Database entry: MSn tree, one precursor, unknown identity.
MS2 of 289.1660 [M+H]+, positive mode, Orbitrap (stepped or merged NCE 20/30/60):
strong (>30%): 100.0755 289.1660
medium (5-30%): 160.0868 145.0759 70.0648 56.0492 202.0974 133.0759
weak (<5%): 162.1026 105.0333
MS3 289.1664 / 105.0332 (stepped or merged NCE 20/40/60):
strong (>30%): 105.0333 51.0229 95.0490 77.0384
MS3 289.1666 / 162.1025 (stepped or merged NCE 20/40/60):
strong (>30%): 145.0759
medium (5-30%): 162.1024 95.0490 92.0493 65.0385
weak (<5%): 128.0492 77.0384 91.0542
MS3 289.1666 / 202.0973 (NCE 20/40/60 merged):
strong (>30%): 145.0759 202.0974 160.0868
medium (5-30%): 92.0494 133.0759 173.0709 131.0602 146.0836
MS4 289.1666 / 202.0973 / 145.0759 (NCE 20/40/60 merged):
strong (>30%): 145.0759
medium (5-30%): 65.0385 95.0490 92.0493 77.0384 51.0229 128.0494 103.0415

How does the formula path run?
C15H21N4O2+, minus C6H9NO2 gives C9H12N3+
C15H21N4O2+, minus C4H9NO gives C11H12N3O+, minus C2H3NO gives C9H9N2+
formula	C15H20N4O2
smiles	C(NC(=O)CN1CCOCC1)c1nc2ccccc2n1C
